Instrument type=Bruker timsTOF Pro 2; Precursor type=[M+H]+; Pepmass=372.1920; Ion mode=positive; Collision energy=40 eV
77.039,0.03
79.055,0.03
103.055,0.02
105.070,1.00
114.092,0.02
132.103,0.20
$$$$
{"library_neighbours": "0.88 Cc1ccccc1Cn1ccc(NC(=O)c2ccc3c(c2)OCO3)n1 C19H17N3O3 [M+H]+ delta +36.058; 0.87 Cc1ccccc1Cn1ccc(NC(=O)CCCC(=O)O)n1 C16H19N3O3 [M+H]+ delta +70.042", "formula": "C20H25N3O4", "fragments": "132.103 C6H14NO2+; 105.070 C8H9+", "rdbe": "10", "smiles": "C1C(CO)OC(C)CN1C(=O)Nc1cccn(Cc2ccc(C)cc2)c1=O"}
